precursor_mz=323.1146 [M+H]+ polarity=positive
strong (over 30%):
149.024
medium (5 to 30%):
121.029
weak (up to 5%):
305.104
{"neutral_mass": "322.1066", "formula": "C17H14N4O3", "fragments": "149.024 C8H5O3+, 121.029 C7H5O2+", "smiles": "Cn1cnnc1-c1ccccc1NC(=O)c1ccc2c(c1)OCO2", "instrument": "Bruker timsTOF Pro 2", "collision_energy": "40 eV", "ccs": "175.3"}
